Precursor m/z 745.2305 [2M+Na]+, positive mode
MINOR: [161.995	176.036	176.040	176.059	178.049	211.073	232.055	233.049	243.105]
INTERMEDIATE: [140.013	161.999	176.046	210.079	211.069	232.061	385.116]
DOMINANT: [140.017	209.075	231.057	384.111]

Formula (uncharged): C16H19N5O3S. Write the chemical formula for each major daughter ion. 233.049 C10H9N4OS+; 209.075 C10H13N2OS+. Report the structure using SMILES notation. NC(=O)c1csc(CN2CCCC2c2nc(C(=O)NC3CC3)no2)c1. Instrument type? Bruker timsTOF Pro 2. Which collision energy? 60 eV. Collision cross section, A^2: 260.1.
